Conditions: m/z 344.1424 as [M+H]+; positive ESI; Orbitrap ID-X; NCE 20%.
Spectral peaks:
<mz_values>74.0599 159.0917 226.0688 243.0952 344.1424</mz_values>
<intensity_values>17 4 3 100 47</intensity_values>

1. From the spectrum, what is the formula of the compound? C18H21N3O2S
2. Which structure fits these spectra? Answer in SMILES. C1C(c2ccc(C)cc2)=NN(C(=O)CNCCO)C1c1cccs1
